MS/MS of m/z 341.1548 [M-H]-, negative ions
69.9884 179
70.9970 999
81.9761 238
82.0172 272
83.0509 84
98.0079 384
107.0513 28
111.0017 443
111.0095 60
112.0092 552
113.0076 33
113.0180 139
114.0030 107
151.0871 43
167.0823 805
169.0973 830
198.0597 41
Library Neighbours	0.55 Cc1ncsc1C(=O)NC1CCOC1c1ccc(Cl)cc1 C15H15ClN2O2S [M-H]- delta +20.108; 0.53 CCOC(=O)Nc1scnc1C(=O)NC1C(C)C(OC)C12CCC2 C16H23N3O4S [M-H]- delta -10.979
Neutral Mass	342.1613
Formula	C16H26N2O4S
Smiles	Cc1nc(NCC(O)C2CCOCC2)sc1C(=O)OC(C)(C)C
Instrument	Bruker timsTOF Pro 2
Collision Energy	60 eV
Ccs	191.6
